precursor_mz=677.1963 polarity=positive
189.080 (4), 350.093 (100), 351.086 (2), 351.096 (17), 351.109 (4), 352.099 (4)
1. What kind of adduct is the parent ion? [2M+Na]+
2. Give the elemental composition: C17H17N3O2S
3. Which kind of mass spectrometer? Bruker timsTOF Pro 2
4. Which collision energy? 20 eV
5. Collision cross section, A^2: 252.4
